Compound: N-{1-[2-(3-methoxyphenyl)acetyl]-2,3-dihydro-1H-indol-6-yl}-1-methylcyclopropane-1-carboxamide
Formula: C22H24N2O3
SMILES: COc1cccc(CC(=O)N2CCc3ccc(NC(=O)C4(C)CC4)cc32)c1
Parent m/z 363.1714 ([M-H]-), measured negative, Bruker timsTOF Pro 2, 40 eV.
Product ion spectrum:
> 30 %: 215.1194 [C13H15N2O-]
5–30 %: 213.1042 [C13H13N2O-], 147.0454 [C9H7O2-], 133.0775 [C8H9N2-]
≤ 5 %: 132.0219 [C8H4O2-], 241.0987 [C14H13N2O2-], 363.1704 [C22H23N2O3-]
CCS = 187.4
